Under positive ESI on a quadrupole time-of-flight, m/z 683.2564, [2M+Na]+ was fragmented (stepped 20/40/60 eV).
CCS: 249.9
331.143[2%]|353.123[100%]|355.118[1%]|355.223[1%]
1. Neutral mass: 330.1328
2. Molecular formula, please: C16H18N4O4
